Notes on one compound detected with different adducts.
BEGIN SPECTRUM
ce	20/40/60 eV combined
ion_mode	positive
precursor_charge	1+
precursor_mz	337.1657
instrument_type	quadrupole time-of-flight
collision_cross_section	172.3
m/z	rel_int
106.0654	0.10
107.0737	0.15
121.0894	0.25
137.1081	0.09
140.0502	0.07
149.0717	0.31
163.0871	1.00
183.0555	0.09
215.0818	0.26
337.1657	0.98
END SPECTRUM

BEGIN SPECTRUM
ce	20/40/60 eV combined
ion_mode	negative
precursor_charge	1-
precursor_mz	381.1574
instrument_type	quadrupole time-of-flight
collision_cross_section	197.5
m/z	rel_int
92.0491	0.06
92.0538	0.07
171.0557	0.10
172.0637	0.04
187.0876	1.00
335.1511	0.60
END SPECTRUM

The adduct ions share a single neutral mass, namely 336.1584 from 337.1657 as [M+H]+; 336.1592 from 381.1574 as [M+HCOO]-.
FORMULA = C19H20N4O2
FRAGMENTS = from the [M+HCOO]- precursor, 335.1511 C19H19N4O2-, 187.0876 C11H11N2O-, 171.0557 C10H7N2O-, 92.0491 C6H6N-
SMILES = COc1cc(CNC(=O)NCc2ccc(C)nc2)c2ccccc2n1
